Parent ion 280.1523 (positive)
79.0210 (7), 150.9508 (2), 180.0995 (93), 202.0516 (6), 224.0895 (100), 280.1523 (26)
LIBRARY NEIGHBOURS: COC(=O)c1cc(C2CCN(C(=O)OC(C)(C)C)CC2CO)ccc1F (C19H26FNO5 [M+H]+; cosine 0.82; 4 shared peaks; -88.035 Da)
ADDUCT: [M+Na]+
FORMULA: C13H23NO4
FRAGMENTS: 224.0895 C9H15NNaO4+; 180.0995 C8H15NNaO2+
SMILES: CCOC(=O)C1CCCN(C(=O)OC(C)(C)C)C1
INSTRUMENT: Orbitrap ID-X
COLLISION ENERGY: NCE 20
